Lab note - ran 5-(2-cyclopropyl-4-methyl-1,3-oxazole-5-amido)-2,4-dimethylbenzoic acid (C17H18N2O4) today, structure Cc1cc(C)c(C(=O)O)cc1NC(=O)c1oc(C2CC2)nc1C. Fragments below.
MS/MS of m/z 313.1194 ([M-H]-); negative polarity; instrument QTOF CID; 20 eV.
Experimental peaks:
++, 5 to 30%: [146.0611 [C9H8NO-]; 190.0500 [C10H8NO3-]]
+++, over 30%: [122.0607 [C7H8NO-]; 269.1286 [C16H17N2O2-]; 313.1189 [C17H17N2O4-]]
Collision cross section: 200.6
